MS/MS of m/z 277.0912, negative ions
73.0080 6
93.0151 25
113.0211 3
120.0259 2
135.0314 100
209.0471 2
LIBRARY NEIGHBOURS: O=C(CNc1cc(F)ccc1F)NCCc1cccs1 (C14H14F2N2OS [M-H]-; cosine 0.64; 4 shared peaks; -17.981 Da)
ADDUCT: [M-H]-
NEUTRAL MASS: 278.0979
CANDIDATE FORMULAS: C5H14ClF3N8 (+1.0 ppm), C13H12F2N4O (+2.0 ppm), C11H18O8 (-6.1 ppm); 26 CHNOPSFCl formulas within 10 ppm
FORMULA: C13H12F2N4O
FRAGMENTS: 135.0314 C5H3N4O-; 113.0211 C6H3F2-; 93.0151 C6H2F-; 73.0080 C6H-
SMILES: O=C(Nc1n[nH]c(C2CCC2)n1)c1cc(F)ccc1F
NAME: N-(5-cyclobutyl-1H-1,2,4-triazol-3-yl)-2,5-difluorobenzamide
INSTRUMENT: Bruker timsTOF Pro 2
COLLISION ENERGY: 60 eV
CCS: 164.6
